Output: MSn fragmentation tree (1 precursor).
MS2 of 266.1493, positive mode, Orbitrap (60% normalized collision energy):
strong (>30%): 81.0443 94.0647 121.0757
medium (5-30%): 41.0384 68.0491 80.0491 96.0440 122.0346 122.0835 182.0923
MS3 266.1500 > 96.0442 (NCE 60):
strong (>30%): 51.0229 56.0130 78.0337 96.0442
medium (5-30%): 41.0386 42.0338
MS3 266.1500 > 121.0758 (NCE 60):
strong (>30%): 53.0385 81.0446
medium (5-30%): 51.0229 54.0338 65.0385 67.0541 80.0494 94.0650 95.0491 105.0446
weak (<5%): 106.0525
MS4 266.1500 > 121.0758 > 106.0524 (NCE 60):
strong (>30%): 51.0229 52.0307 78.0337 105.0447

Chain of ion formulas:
C13H20N3O3+ -(C8H14N2O2)-> C5H6NO+
C13H20N3O3+ -(C6H11NO3)-> C7H9N2+ -(CH3)-> C6H6N2+
Q: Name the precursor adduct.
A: [M+H]+
Q: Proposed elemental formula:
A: C13H19N3O3
Q: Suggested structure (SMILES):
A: O=C(NOC1CCCCO1)C1CCCn2nccc21
